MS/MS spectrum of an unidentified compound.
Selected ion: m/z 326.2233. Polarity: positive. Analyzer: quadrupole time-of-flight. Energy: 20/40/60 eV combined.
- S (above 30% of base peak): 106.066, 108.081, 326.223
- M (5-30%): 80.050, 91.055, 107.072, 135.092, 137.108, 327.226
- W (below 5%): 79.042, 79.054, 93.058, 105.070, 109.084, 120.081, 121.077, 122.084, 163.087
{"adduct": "[M+H]+", "neutral_mass": "325.2154", "precursor_ion": "C20H28N3O+", "fragments": "108.081 C7H10N+; 106.066 C7H8N+; 80.050 C5H6N+", "formula": "C20H27N3O", "rdbe": "9", "groups": "urea, benzene ring, pyridine", "smiles": "CC(c1cccnc1)N(C)C(=O)NC(C)C(C)(C)c1ccccc1", "name": "3-methyl-1-(3-methyl-3-phenylbutan-2-yl)-3-[1-(pyridin-3-yl)ethyl]urea"}
